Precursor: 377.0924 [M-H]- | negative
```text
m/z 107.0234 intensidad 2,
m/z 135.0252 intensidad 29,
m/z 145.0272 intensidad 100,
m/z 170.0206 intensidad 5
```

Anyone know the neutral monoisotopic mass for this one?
378.0991
Candidate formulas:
C19H14F4N2O2 (+1.4 ppm), C16H24ClFN2OS2 (-1.5 ppm), C22H13F3N2O (+4.4 ppm), C13H16F6N2O4 (-4.6 ppm); 155 CHNOPSFCl formulas within 10 ppm
Assigned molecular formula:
C19H14F4N2O2
What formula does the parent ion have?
C19H13F4N2O2-
Give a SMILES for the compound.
c1cc(-c2nc(CCNC(=O)c3ccc(C(F)(F)F)cc3)co2)ccc1F
MS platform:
Bruker timsTOF Pro 2
CE:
60 eV
CCS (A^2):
191.0
